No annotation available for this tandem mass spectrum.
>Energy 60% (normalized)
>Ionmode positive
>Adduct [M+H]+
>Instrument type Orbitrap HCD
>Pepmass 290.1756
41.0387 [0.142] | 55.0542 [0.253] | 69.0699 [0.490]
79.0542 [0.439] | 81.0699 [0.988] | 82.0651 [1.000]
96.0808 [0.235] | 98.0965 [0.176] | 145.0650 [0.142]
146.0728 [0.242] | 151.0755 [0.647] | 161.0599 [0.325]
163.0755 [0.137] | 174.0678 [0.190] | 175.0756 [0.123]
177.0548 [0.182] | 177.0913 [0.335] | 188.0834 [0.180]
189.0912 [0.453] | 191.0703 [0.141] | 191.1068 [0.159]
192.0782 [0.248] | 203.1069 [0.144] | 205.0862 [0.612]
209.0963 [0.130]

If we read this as [M+H]+, the neutral should be 290.1756 - 1.0073 = 289.1683 Da.
There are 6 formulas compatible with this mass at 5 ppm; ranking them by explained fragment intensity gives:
C17H23NO3 +1.8 ppm, 98%
C15H25F2NS +2.6 ppm, 60%
C12H24ClN5O +4.8 ppm, 56%
C10H23N7OS -0.5 ppm, 46%
Flag: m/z 151.0755 has no C15H25F2NS-derived formula; C17H23NO3 gives C9H11O2+.
Formula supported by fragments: C17H23NO3, +1.8 ppm, RDBE 7.
Explaining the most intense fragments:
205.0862 C12H13O3+, loss of C5H11N
189.0912 C12H13O2+, loss of C5H11NO
177.0913 C11H13O2+, loss of C6H11NO
161.0599 C10H9O2+, loss of C7H15NO
151.0755 C9H11O2+, loss of C8H13NO
82.0651 C5H8N+, loss of C12H16O3
81.0699 C6H9+, loss of C11H15NO3
79.0542 C6H7+, loss of C11H17NO3
69.0699 C5H9+, loss of C12H15NO3
Cleavage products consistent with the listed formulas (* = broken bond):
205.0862 *CC1Cc2cc(OC)c(OC)cc2C1=O
151.0755 *Cc1cc(OC)c(OC)cc1*
82.0651 *C1CCNCC1
Final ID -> COc1cc2c(cc1OC)C(=O)C(CC1CCNCC1)C2 | C17H23NO3
What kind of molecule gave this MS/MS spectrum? Indanes / Indanones
